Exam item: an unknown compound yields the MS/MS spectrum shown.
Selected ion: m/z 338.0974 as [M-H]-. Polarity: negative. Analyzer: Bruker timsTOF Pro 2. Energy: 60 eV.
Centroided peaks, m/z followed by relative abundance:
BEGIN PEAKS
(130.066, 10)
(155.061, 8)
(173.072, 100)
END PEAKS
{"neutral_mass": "339.1041", "precursor_ion": "C18H16N3O2S-", "formula": "C18H17N3O2S", "groups": "amide, methoxy, benzene ring", "smiles": "c1ccc(OC)cc1-c1nsc(NC(=O)c2cc(C)ccc2C)n1"}
